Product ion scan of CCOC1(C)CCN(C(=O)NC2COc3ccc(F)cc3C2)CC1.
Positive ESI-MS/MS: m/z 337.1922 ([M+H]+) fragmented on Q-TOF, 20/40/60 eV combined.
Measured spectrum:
over 30%:
291.1515
5 to 30%:
82.0662 / 98.0973 / 103.0553 / 123.0612 / 124.0766 / 151.0563 / 170.1184
up to 5%:
81.0707 / 95.0501 / 142.0871 / 223.0882
